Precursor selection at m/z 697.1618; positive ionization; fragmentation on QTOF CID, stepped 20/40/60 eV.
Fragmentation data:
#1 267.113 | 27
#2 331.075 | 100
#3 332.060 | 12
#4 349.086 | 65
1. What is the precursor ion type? [2M+H]+
2. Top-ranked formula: C16H16N2O5S
3. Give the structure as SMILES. OC(=O)c1ccc(S(=O)(=O)Nc2ccc(C(N)=O)cc2C)cc1C
